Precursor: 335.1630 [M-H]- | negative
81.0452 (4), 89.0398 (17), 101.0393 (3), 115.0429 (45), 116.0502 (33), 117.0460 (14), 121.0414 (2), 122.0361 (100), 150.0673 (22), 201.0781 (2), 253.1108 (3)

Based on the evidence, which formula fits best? C18H20N6O. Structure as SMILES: Cn1nccc1C1CCCCN1C(=O)c1nn[nH]c1-c1ccccc1. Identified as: 2-(1-methyl-1H-pyrazol-5-yl)-1-(5-phenyl-1H-1,2,3-triazole-4-carbonyl)piperidine. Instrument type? Bruker timsTOF Pro 2. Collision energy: 60 eV. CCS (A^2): 180.3.
